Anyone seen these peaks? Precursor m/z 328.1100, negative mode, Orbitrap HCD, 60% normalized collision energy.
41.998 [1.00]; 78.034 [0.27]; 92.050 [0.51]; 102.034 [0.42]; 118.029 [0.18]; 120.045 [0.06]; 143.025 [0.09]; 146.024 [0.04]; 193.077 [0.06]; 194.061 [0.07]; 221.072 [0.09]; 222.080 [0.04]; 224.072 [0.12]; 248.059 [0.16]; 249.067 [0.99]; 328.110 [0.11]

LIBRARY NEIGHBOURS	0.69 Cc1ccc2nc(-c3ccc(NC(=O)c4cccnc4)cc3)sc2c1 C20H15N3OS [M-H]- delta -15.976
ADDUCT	[M-H]-
FORMULA	C20H15N3O2
PRECURSOR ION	C20H14N3O2-
FRAGMENTS	249.067 C15H9N2O2-; 221.072 C14H9N2O-; 143.025 C8H3N2O-; 118.029 C7H4NO-; 102.034 C7H4N-; 92.050 C6H6N-; 78.034 C5H4N-; 41.998 CNO-
DIAGNOSTIC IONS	41.998 = cyanate
GROUPS	amide, lactam, benzene ring, pyridine
NAME	N-[4-(1-oxo-1,3-dihydro-2H-isoindol-2-yl)phenyl]nicotinamide
SMILES	O=C(Nc1ccc(N2Cc3ccccc3C2=O)cc1)c1cccnc1
